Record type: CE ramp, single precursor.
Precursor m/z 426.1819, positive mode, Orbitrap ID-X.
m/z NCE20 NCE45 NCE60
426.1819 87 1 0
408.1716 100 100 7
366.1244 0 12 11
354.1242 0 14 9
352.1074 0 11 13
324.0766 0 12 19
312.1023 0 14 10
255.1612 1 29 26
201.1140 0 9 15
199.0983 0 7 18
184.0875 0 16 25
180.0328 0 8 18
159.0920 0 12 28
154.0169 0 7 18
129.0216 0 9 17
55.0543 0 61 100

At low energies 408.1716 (C21H23ClN7+) dominates the spectrum; 55.0543 (C4H7+) does so at high energies.
1. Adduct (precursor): [M+H]+
2. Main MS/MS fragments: 408.1716 C21H23ClN7+, 366.1244 C18H17ClN7+, 354.1242 C17H17ClN7+, 352.1074 C17H15ClN7+, 324.0766 C15H11ClN7+, 184.0875 C11H10N3+, 129.0216 C5H6ClN2+, 55.0543 C4H7+
3. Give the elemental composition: C21H24ClN7O
4. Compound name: Vps34-IN-1
5. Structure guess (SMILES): CC(C)(O)CNc1ncc(-c2ccnc(Nc3ccnc(Cl)c3)n2)c(CC2CC2)n1
